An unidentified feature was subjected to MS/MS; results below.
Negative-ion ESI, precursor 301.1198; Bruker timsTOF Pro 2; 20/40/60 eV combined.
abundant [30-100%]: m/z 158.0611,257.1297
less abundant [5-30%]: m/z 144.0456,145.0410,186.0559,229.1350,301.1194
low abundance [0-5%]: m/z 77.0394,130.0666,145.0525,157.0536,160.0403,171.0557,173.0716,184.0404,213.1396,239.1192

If [M-H]- is correct, the neutral compound is 301.1198 + 1.0073 = 302.1271 Da.
10 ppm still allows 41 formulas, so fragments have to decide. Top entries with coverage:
C8H20ClFN6O3 +0.4 ppm, 90%
C9H24ClN4O3P -1.3 ppm, 84%
C16H18N2O4 +1.4 ppm, 96%
m/z 213.1396 is explained by C16H18N2O4 as C14H17N2-; no subformula of C8H20ClFN6O3 matches it.
Going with C16H18N2O4 here - most fragments fit it, +1.4 ppm off, RDBE 9.
Fragment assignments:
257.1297 C15H17N2O2-, loss of carbon dioxide (CO2)
229.1350 C14H17N2O-, loss of C2O3
158.0611 C10H8NO-, loss of C6H9NO3
145.0410 C8H5N2O-, loss of C8H12O3
144.0456 C9H6NO-, loss of C7H11NO3
Structural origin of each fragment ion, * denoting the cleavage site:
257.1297 *C12CCC(=O)N1c1ccccc1C(=O)N2CC(C)C
Output: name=4-(2-methylpropyl)-1,5-dioxo-1H,2H,3H,3aH,4H,5H-pyrrolo[1,2-a]quinazoline-3a-carboxylic acid; formula=C16H18N2O4; smiles=CC(C)CN1C(=O)c2ccccc2N2C(=O)CCC12C(=O)O
